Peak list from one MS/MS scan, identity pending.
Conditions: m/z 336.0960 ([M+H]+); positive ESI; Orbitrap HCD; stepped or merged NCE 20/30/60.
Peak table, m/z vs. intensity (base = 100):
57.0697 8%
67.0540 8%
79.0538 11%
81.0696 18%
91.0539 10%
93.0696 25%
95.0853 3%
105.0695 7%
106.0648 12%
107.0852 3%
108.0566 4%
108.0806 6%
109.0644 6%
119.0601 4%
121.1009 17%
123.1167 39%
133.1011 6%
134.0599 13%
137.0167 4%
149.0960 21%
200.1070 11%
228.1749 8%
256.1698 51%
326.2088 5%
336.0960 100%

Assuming [M+H]+, what neutral mass results? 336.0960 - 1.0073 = 335.0887 Da.
The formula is C17H22BrNO (+0.7 ppm, RDBE 7).
Going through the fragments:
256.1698 C17H22NO+, loss of hydrogen bromide (BrH)
149.0960 C10H13O+, loss of C7H10BrN
134.0599 C8H8NO+, loss of C9H15Br
123.1167 C9H15+, loss of C8H8BrNO
121.1009 C9H13+, loss of C8H10BrNO
93.0696 C7H9+, loss of C10H14BrNO
81.0696 C6H9+, loss of C11H14BrNO
Matched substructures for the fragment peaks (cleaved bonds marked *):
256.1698 *C1C2(C)CCC1(C(=O)Nc1cccc(C)c1)C2(C)C
149.0960 *C(=O)C12CCC(C)(C1*)C2(C)C
134.0599 *C(=O)Nc1cccc(C)c1
123.1167 *C1C2(*)CCC1(C)C2(C)C
ID: Cc1cccc(NC(=O)C23CCC(C)(C2Br)C3(C)C)c1  FORMULA: C17H22BrNO
